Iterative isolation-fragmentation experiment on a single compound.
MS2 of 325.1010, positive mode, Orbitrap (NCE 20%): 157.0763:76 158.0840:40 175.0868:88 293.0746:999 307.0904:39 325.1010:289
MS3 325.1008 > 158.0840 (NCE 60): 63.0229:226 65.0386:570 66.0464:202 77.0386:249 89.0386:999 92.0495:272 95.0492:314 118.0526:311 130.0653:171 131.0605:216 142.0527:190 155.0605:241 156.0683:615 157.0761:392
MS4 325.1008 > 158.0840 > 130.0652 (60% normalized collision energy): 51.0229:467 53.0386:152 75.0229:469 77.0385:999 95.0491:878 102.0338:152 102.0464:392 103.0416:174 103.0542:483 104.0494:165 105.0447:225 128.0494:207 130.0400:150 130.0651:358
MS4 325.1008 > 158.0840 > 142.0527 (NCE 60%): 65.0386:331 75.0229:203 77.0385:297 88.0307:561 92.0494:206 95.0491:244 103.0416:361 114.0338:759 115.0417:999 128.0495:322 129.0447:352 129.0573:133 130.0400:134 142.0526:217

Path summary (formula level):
C18H17N2O2S+ -(C8H7O2S)-> C10H10N2+ -(CH2N)-> C9H8N+
C18H17N2O2S+ -(C8H7O2S)-> C10H10N2+ -(CH4)-> C9H6N2+
adduct	[M+H]+
formula	C18H16N2O2S
smiles	COC(=O)c1ccccc1SCc1nc2ccccc2nc1C
